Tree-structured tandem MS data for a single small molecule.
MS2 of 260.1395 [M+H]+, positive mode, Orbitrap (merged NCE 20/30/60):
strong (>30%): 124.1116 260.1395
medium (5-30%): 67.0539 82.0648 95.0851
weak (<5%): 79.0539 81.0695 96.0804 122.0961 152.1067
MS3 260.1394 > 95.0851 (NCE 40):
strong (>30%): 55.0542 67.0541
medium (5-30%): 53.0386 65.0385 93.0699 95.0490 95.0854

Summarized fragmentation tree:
C14H18N3O2+ -(C7H7N3O2)-> C7H11+
Which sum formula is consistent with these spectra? C14H17N3O2. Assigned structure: c1cc(-c2noc(C34CCCCC3NCC4)n2)co1. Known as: rac-(3aR,7aS)-3a-[3-(furan-3-yl)-1,2,4-oxadiazol-5-yl]-octahydro-1H-indole.
